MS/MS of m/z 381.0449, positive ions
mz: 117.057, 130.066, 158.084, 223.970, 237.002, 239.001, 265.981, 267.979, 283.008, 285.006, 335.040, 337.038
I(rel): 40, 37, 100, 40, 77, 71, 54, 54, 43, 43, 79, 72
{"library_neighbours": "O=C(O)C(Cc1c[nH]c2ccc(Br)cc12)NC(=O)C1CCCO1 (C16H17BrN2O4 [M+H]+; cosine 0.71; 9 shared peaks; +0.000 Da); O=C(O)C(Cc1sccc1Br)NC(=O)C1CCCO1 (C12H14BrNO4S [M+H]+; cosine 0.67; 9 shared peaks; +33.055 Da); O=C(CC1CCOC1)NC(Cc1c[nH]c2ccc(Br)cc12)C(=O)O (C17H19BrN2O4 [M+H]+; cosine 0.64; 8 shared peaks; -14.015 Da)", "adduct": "[M+H]+", "formula": "C16H17BrN2O4", "precursor_ion": "C16H18BrN2O4+", "smiles": "c12cc(Br)ccc1[nH]cc2CC(NC(=O)C1CCOC1)C(=O)O", "name": "3-(5-bromo-1H-indol-3-yl)-2-[(oxolan-3-yl)formamido]propanoic acid", "instrument": "Bruker timsTOF Pro 2", "collision_energy": "20/40/60 eV combined", "ccs": "174.2"}
